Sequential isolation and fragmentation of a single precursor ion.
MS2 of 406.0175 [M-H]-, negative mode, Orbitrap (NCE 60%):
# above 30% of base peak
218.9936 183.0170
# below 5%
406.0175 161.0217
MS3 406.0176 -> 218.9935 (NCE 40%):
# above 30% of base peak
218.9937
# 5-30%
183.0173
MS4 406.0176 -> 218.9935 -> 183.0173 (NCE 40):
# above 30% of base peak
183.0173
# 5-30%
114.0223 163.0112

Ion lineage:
C16H7ClF6N3O- -(C8H4F3NO)-> C8H3ClF3N2- -(ClH)-> C8H2F3N2-
formula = C16H8ClF6N3O
smiles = N(C(=O)c1cc(Cl)cc2[nH]c(C(F)(F)F)nc12)c1ccc(C(F)(F)F)cc1
